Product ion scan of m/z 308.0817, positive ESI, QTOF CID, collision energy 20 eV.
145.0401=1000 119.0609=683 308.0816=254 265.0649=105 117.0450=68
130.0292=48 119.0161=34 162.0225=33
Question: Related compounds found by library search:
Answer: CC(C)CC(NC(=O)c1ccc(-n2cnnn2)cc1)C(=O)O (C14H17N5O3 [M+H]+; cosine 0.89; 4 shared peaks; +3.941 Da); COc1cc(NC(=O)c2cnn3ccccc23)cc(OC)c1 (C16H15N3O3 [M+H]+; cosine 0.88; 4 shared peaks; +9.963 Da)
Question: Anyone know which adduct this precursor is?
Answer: [M+H]+
Question: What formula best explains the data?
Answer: C12H13N5O3S
Question: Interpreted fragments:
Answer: 162.0225 C5H8NO3S+; 130.0292 C8H4NO+; 119.0161 C4H7O2S+
Question: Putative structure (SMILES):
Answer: c1nnnn1-c1cccc(C(=O)NC2CCS(=O)(=O)C2)c1
